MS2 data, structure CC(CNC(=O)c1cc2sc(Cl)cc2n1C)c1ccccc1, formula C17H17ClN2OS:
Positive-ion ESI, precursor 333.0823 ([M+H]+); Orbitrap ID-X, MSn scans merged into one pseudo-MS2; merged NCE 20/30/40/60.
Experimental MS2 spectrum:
197.977	100	C8H5ClNOS+
128.956	92
91.054	75	C7H7+
137.029	71	C7H7NS+
171.998	66	C7H7ClNS+
169.983	33	C7H5ClNS+
333.083	25	C17H18ClN2OS+
78.940	21
65.038	14
136.021	14	C7H6NS+
68.979	13
130.972	13
96.003	11
92.979	11
119.085	9	C9H11+
93.987	7
